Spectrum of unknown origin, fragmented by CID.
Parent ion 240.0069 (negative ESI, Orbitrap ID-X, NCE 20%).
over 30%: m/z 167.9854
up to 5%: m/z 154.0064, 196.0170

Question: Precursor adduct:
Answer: [M-H]-
Question: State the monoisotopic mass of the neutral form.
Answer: 241.0142
Question: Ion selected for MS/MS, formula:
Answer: C10H7ClNO4-
Question: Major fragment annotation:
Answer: 167.9854 C7H3ClNO2-
Question: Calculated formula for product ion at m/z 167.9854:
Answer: C7H3ClNO2-
Question: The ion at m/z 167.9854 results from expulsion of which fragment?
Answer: C3H4O2
Question: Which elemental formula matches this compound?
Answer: C10H8ClNO4
Question: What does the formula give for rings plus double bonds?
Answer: 7
Question: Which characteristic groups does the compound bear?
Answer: carboxylic acid, benzene ring, aryl chloride
Question: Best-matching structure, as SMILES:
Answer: c1c(Cl)ccc2c1oc(=O)n2CCC(=O)O
